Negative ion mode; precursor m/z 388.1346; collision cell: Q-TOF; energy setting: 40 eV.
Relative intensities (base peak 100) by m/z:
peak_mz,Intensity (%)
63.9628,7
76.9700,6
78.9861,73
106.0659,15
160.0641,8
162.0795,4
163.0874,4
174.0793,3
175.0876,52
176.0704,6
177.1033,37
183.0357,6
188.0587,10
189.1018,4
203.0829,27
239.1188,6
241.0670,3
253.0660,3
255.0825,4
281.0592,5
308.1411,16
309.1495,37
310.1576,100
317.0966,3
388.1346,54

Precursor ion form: [M-H]-
Top-ranked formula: C19H23N3O4S
Structure, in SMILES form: Cc1ccc(NC(=O)CN(C)C(=O)c2ccc(C)c(NS(C)(=O)=O)c2)cc1
Assigned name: 2-[1-(3-methanesulfonamido-4-methylphenyl)-N-methylformamido]-N-(4-methylphenyl)acetamide
